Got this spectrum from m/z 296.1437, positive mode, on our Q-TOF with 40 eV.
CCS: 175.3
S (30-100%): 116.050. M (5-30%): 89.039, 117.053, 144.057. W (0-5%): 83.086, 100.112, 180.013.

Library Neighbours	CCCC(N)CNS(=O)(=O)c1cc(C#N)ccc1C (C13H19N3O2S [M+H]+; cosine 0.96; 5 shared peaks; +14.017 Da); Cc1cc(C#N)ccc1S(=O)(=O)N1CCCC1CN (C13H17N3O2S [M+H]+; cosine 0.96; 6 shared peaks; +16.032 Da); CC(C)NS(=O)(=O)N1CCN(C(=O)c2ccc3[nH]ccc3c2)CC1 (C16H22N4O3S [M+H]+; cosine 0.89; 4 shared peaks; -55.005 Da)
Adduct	[M+H]+
Formula	C14H21N3O2S
Smiles	CCCCC(CN)NS(=O)(=O)c1ccc(C#N)cc1C
